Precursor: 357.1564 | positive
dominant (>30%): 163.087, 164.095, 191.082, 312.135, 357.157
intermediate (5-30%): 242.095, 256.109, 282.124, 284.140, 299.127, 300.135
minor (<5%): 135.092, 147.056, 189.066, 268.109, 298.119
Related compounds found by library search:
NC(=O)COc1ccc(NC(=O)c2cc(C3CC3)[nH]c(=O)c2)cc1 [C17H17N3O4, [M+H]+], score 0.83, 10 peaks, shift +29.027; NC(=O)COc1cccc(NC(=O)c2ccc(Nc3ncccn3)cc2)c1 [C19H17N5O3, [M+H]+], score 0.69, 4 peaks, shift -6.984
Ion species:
[M+H]+
Give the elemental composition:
C18H20N4O4
Q: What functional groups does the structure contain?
amide, benzene ring, pyridine, morpholine
SMILES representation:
NC(=O)COc1ccc(NC(=O)c2cncc(N3CCOCC3)c2)cc1
MS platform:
Bruker timsTOF Pro 2
CE:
40 eV
CCS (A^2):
185.5
